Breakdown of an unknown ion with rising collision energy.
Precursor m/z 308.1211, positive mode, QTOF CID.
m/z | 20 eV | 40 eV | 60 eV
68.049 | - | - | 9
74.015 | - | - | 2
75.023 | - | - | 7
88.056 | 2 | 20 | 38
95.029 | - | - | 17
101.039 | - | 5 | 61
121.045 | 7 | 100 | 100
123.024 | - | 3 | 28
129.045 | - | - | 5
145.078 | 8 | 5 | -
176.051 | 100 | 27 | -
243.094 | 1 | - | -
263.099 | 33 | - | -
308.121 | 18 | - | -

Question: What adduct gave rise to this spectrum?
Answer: [M+H]+
Question: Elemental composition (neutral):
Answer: C15H15F2N3O2
Question: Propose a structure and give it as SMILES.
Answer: NC(=O)C1CC(F)CN1Cc1ncc(-c2cccc(F)c2)o1
